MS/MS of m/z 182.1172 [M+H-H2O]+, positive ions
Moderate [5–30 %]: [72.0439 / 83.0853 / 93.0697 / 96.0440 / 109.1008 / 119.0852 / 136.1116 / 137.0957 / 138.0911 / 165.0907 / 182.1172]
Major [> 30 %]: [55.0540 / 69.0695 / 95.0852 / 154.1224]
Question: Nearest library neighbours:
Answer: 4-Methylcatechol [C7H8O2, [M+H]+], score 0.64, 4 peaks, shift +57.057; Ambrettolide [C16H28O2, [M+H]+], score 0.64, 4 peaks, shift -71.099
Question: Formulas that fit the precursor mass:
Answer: C10H17NO3 (-1.8 ppm)
Question: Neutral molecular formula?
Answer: C10H17NO3
Question: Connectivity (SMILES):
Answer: CC(C)CC1CC(C(=O)O)CC(=O)N1
Question: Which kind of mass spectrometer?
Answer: Orbitrap ID-X
Question: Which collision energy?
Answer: NCE 30
